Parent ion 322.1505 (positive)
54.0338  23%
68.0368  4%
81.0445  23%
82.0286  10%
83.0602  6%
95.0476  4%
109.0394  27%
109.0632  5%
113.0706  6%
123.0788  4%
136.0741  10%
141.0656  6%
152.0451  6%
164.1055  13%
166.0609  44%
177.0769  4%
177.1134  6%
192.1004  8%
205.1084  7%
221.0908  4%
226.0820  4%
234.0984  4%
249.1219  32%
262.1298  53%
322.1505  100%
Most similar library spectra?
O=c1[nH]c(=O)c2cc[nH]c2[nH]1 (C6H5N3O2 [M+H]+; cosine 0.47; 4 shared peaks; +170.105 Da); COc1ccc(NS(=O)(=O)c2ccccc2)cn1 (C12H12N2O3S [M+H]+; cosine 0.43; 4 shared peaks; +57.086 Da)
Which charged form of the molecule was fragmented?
[M+H]+
State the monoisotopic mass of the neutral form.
321.1437
What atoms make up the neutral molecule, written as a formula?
C14H19N5O4
SMILES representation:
COC(=O)Cn1c(N2CCCC2)nc2c1c(=O)n(C)c(=O)n2C
MS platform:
Orbitrap ID-X, MSn scans merged into one pseudo-MS2
Energy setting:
NCE 20/40/45/60 merged
